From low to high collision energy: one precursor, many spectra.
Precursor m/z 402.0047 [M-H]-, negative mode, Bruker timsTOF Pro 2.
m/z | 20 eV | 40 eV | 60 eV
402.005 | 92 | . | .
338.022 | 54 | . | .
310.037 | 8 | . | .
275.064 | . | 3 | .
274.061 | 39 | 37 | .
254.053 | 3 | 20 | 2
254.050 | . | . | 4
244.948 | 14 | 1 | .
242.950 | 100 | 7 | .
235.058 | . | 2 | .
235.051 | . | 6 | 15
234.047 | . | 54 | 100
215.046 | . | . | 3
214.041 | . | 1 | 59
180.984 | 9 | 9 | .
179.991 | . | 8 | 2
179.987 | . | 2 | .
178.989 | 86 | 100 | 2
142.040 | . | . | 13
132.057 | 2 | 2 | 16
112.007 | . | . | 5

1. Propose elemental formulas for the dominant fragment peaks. 242.950 C7H3ClF3O2S-; 178.989 C7H3ClF3-
2. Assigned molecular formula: C14H9ClF3N5O2S
3. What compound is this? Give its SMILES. O=S(=O)(Nc1ccccc1-n1cnnn1)c1cc(C(F)(F)F)ccc1Cl
